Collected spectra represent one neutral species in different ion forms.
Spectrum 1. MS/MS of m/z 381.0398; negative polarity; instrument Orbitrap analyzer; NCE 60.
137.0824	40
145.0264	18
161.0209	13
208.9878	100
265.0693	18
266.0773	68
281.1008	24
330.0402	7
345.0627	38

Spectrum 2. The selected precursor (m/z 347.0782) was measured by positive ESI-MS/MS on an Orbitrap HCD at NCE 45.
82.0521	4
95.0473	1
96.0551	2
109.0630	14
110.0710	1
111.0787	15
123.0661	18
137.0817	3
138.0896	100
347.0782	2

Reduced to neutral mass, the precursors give 346.0704 from 381.0398 as [M+Cl]-; 346.0709 from 347.0782 as [M+H]+.
FORMULA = C13H13F3N4O2S
FRAGMENTS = from the [M+Cl]- precursor, 345.0627 C13H12F3N4O2S-, 330.0402 C12H9F3N4O2S-, 137.0824 C6H9N4-
SMILES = c1(S(=O)(=O)Nc2cnc(N(C)C)nc2)cccc(C(F)(F)F)c1
